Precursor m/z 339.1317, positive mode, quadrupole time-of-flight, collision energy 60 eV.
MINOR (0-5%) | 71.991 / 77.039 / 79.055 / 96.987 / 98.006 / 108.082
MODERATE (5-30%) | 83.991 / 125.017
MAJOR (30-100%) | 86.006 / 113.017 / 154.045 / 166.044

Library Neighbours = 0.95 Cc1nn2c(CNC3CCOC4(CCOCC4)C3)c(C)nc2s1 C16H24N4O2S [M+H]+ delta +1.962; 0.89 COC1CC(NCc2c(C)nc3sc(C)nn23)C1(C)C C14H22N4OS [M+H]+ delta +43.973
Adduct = [M+H]+
Formula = C15H22N4OS2
Groups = secondary amine; thioether; imidazole
Smiles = Cc1nn2c(CNC3CCOC4(CCSC4)C3)c(C)nc2s1
